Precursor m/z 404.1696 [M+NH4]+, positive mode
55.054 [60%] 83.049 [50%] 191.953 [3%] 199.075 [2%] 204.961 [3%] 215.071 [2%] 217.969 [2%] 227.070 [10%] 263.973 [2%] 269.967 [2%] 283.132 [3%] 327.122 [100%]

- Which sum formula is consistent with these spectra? C21H22O7
- Peak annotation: 327.122 C19H19O5+; 227.070 C14H11O3+; 83.049 C5H7O+; 55.054 C4H7+
- Compound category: Pyranocoumarins
- SMILES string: CC=C(C)C(=O)OC1C(OC(C)=O)c2c(ccc3ccc(=O)oc23)OC1(C)C
- Compound: DL-Praeruptorin A
- Predominant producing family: Apiaceae
- Instrument: Orbitrap ID-X
- Energy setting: NCE 15/20/60 merged
